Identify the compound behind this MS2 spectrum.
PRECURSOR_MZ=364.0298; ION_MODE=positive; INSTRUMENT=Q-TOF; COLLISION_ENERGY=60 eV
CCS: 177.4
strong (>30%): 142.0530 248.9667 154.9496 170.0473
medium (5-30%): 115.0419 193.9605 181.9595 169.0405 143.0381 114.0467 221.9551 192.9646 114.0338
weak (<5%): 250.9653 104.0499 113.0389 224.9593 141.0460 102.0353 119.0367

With [M+H]+ as the ion type, we get M = 364.0298 - 1.0073 = 363.0225.
Allowing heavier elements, C15H14BrN3O3 fits at +1.8 ppm (RDBE 10).
Fragment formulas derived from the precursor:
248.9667 C10H6BrN2O+, loss of C5H9NO2
170.0473 C10H6N2O+, loss of C5H9BrNO2
169.0405 C10H5N2O+, loss of C5H10BrNO2
154.9496 C6H4Br+, loss of C9H11N3O3
142.0530 C9H6N2+, loss of C6H9BrNO3
Substructure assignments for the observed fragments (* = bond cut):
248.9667 *C(=O)c1cnn(-c2cccc(Br)c2)c1
170.0473 *C(=O)c1cnn(-c2cccc(*)c2)c1
169.0405 *C(=O)c1cnn(-c2cccc(*)c2)c1
154.9496 *c1cccc(Br)c1
The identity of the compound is c1(Br)cccc(-n2cc(C(=O)N3CCCC3C(=O)O)cn2)c1, formula C15H14BrN3O3.
